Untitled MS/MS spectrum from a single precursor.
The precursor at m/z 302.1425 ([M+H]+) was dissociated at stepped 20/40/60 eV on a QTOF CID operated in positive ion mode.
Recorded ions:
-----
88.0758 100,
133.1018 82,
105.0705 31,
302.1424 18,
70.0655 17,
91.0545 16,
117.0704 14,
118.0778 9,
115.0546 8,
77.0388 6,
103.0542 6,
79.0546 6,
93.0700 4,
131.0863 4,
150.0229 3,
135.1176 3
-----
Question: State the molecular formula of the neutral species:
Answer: C14H23NO4S
Question: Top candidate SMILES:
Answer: Cc1cc(C)c(C)c(S(=O)(=O)N(CCO)CCO)c1C
